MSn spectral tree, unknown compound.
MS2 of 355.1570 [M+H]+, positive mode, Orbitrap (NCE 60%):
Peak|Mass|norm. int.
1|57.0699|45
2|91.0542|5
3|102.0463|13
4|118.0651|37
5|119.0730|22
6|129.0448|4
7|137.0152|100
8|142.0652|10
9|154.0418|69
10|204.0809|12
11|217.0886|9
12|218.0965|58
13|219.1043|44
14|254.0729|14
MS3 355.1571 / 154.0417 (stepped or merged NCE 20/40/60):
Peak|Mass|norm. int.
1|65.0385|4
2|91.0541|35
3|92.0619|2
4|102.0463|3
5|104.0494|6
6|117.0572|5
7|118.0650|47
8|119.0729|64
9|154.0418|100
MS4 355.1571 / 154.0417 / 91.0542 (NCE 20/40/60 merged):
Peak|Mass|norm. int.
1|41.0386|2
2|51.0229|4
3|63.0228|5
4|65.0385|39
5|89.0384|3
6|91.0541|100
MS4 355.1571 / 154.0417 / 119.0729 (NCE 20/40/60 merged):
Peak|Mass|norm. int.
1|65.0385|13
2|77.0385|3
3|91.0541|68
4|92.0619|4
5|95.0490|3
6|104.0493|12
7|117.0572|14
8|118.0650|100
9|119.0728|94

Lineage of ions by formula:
C21H24ClN2O+, minus C13H15NO gives C8H9ClN+, minus CH2ClN gives C7H7+
C21H24ClN2O+, minus C13H15NO gives C8H9ClN+, minus Cl gives C8H9N+
{"formula": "C21H23ClN2O", "class": "Indoles and derivatives / Indoles", "smiles": "C(NC(=O)CC(C)C)C(c1ccccc1Cl)c1c[nH]c2ccccc12"}
